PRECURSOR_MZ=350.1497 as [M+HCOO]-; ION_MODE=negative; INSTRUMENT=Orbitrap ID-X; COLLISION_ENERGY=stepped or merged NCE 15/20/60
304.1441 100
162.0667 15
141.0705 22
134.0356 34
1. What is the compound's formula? C19H19N3O
2. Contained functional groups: amide; benzene ring; pyrazole
3. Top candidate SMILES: c1cc2ccccc2cc1CC(=O)Nc1cc(C2CCC2)[nH]n1
4. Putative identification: CDK5 inhibitor 20-223
